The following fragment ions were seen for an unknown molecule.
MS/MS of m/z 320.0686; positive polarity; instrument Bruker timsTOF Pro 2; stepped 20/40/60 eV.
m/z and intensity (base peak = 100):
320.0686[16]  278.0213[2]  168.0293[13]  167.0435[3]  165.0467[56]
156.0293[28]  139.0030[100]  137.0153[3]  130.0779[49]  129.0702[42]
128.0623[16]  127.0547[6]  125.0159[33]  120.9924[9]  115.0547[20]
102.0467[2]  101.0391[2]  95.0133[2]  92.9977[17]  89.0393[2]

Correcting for [M+H]+, the parent compound comes out at 320.0686 - 1.0073 = 319.0613 Da.
Candidates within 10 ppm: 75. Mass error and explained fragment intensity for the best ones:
C16H14ClNO4 +0.6 ppm, 99%
C14H16ClF2NOS +1.3 ppm, 100%
C12H12F3N3O2S +3.4 ppm, 100%
C10H15ClN5O3P +3.8 ppm, 100%
C9H11ClFN7O3 +5.4 ppm, 100%
No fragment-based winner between C16H14ClNO4 and C12H12F3N3O2S; C16H14ClNO4 is assigned (+0.6 ppm, RDBE 10).
Can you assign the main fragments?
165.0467 C10H10Cl+, loss of C6H5NO4
156.0293 C6H6NO4+, loss of C10H9Cl
139.0030 C6H3O4+, loss of C10H12ClN
130.0779 C10H10+, loss of C6H5ClNO4
129.0702 C10H9+, loss of C6H6ClNO4
128.0623 C10H8+, loss of C6H7ClNO4
125.0159 C7H6Cl+, loss of C9H9NO4; chlorobenzyl
115.0547 C9H7+, loss of C7H8ClNO4
92.9977 C5HO2+, loss of C11H14ClNO2
Proposed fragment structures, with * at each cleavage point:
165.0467 *CC1(c2ccccc2Cl)CC1
156.0293 *NC(=O)c1cc(C(=O)O)co1
139.0030 *C(=O)c1cc(C(=O)O)co1
130.0779 *CC1(c2ccccc2*)CC1
Result: 5-({[1-(2-chlorophenyl)cyclopropyl]methyl}carbamoyl)furan-3-carboxylic acid | C16H14ClNO4 | O=C(O)c1coc(C(=O)NCC2(c3ccccc3Cl)CC2)c1
